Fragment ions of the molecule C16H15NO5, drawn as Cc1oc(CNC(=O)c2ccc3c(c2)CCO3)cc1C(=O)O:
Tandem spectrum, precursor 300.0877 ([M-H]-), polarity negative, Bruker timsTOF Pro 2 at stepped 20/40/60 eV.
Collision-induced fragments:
intense [>30%]: 200.073 [C12H10NO2-] 256.098 [C15H14NO3-]. moderate [5-30%]: 119.051 [C8H7O-] 162.057 [C9H8NO2-] 184.040 198.056 [C12H8NO2-] 212.108 [C14H14NO-] 227.059 [C13H9NO3-] 228.103 [C14H14NO2-] 241.075 [C14H11NO3-] 300.089 [C16H14NO5-]. faint [<5%]: 94.030 [C5H4NO-] 144.046 [C9H6NO-] 175.077 183.035 201.092 226.051 [C13H8NO3-] 238.087 [C15H12NO2-] 254.082 [C15H12NO3-].
Collision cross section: 184.7
